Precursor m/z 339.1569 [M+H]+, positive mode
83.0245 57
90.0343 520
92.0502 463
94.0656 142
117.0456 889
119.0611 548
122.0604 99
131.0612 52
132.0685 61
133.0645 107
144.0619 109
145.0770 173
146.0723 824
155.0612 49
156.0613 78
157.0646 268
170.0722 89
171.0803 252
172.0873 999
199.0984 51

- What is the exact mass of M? 338.1491
- what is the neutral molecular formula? C17H18N6O2
- Number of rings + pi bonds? 12
- Molecule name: 6-methyl-2-{3-[4-(3-methyl-1,2,4-oxadiazol-5-yl)-2-oxopyrrolidin-1-yl]azetidin-1-yl}pyridine-3-carbonitrile
- Any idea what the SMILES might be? Cc1ccc(C#N)c(N2CC(N3CC(c4nc(C)no4)CC3=O)C2)n1
- Instrument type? Bruker timsTOF Pro 2
- Energy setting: 60 eV
- Collision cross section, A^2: 171.2
